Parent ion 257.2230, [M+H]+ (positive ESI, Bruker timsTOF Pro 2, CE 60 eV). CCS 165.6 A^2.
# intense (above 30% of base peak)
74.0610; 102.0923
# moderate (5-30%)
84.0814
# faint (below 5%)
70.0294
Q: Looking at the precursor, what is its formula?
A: C14H29N2O2+
Q: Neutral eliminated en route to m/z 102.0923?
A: C9H17NO
Q: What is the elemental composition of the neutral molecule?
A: C14H28N2O2
Q: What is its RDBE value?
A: 2
Q: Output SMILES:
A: CCCCC(CCC)NC(=O)N1CCCOCC1
